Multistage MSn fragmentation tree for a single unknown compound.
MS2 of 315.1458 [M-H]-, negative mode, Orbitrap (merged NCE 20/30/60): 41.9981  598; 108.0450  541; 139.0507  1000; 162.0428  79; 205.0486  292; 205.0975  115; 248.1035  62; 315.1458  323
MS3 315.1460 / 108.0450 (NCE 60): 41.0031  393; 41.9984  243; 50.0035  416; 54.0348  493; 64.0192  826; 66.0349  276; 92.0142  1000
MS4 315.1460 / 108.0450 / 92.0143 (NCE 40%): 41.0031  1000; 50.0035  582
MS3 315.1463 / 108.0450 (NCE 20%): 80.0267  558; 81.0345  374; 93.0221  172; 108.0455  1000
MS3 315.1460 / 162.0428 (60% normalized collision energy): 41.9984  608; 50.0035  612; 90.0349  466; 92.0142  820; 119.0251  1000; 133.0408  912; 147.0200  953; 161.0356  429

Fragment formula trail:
C16H19N4O3-, minus C10H13N3O2 gives C6H6NO-, minus CH4 gives C5H2NO-
C16H19N4O3-, minus C8H13N2O gives C8H6N2O2-
Question: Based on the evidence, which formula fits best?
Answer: C16H20N4O3
Question: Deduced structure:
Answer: CC(C)C(NC(=O)c1cccc(=O)n1C)c1nc(C2CC2)no1
